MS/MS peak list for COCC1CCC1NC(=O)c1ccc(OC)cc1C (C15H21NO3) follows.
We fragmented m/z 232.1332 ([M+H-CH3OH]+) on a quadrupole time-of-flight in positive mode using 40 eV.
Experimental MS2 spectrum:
149.061 999
121.064 648
91.055 578
77.040 393
CCS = 151.5
